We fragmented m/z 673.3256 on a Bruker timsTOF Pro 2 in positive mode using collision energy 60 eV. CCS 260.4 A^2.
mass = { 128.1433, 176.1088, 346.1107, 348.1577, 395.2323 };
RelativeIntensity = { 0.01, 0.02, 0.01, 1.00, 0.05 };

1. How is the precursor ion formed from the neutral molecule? [2M+Na]+
2. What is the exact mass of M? 325.1678
3. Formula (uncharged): C20H23NO3
4. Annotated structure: COc1ccc2c(c1)CCN(C(=O)C(OC)c1ccccc1)CC2
